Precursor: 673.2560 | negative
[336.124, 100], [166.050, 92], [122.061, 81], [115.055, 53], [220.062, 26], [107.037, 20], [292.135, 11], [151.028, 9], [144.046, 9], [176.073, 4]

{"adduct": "[2M-H]-", "formula": "C20H19NO4", "smiles": "C1C(C(=O)Nc2ccc(C(=O)O)c(OC)c2)C12CCc1ccccc12", "name": "4-({2',3'-dihydrospiro[cyclopropane-1,1'-inden]-3-yl}amido)-2-methoxybenzoic acid", "instrument": "Bruker timsTOF Pro 2", "collision_energy": "60 eV", "ccs": "273.4"}
